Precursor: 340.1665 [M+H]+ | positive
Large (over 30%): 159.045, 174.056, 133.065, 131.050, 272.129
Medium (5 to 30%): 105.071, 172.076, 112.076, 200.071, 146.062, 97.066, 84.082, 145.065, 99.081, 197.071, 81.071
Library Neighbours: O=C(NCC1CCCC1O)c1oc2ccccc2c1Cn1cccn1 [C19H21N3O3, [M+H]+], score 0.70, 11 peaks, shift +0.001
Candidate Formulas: C12H27ClN5O2P (+0.4 ppm), C19H21N3O3 (+2.7 ppm), C19H24ClF2N (+7.9 ppm), C14H19F2N7O (-7.9 ppm), C16H23ClFN5 (-10.0 ppm); 45 CHNOPSFCl formulas within 10 ppm
Formula: C19H21N3O3
Fragments: 272.129 C16H18NO3+; 174.056 C10H8NO2+; 159.045 C10H7O2+; 133.065 C9H9O+; 131.050 C9H7O+
Smiles: CC1(C)COCC1NC(=O)c1oc2ccccc2c1Cn1cccn1
Instrument: Bruker timsTOF Pro 2
Collision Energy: 40 eV
Ccs: 184.5
